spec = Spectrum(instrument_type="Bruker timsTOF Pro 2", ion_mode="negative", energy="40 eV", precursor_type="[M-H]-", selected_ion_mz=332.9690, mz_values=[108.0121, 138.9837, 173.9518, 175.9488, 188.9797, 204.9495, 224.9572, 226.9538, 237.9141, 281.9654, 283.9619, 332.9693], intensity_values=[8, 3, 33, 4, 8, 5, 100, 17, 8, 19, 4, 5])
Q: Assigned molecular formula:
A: C9H10Cl2F2N2O3S
Q: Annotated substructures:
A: aniline nitrogen, sulfonamide, benzene ring, aryl chloride
Q: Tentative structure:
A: CN(C)S(=O)(=O)Nc1cc(Cl)c(OC(F)F)c(Cl)c1
Q: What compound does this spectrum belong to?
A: {[3,5-dichloro-4-(difluoromethoxy)phenyl]sulfamoyl}dimethylamine
